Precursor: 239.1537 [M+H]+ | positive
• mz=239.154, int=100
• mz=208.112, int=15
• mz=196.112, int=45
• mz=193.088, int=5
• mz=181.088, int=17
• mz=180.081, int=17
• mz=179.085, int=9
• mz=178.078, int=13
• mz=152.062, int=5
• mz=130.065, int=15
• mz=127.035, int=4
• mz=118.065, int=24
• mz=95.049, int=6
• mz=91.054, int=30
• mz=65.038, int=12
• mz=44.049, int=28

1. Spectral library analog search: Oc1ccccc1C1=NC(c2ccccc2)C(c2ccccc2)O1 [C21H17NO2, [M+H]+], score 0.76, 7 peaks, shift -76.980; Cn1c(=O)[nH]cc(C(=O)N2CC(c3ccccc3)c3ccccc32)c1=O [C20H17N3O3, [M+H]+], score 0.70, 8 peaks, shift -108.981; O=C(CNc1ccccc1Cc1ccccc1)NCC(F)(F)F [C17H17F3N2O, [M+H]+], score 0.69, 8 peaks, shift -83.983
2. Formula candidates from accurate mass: C8H22N4O2S (+0.3 ppm), C6H16F2N8 (-0.7 ppm), C16H18N2 (-2.4 ppm)
3. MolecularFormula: C16H18N2
4. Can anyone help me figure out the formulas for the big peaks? 208.112 C15H14N+; 196.112 C14H14N+; 181.088 C13H11N+; 180.081 C13H10N+; 130.065 C9H8N+; 118.065 C8H8N+; 91.054 C7H7+; 44.049 C2H6N+
5. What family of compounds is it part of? Tetrahydroisoquinolines / 4-phenyltetrahydroisoquinolines
6. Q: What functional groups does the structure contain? tertiary amine, aniline nitrogen, benzene ring
7. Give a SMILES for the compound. CN1Cc2c(N)cccc2C(c2ccccc2)C1
8. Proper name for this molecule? Nomifensine
9. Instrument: Orbitrap ID-X, MSn scans merged into one pseudo-MS2
10. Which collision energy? merged NCE 20/30/40/45/60
